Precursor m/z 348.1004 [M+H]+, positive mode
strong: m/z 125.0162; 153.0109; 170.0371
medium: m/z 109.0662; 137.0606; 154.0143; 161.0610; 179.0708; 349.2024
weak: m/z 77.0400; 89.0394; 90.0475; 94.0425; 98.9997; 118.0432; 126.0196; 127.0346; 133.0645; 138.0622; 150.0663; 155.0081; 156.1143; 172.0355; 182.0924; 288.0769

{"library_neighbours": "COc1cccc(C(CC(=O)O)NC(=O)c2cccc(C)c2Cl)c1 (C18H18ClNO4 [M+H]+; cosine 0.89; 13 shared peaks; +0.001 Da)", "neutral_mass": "347.0924", "formula": "C18H18ClNO4", "diagnostic_ions": "125.0162 = chlorobenzyl; 77.0400 = phenyl", "smiles": "c1(C)cc(Cl)ccc1C(=O)NC(CC(=O)O)c1cccc(OC)c1", "instrument": "Bruker timsTOF Pro 2", "collision_energy": "20/40/60 eV combined", "ccs": "262.2"}
